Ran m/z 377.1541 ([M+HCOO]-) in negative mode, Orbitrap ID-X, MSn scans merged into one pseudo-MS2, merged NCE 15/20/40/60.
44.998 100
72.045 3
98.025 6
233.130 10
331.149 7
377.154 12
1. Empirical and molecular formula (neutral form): C18H24N2O2S
2. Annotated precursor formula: C19H25N2O4S-
3. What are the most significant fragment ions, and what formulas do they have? 331.149 C18H23N2O2S-, 233.130 C13H17N2O2-, 98.025 C4H4NO2-
4. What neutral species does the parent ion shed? CH2O2 (formic acid from the adduct) to 331.149
5. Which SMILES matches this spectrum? CC(O)(CNC(=O)NCCCc1ccccc1)Cc1ccsc1
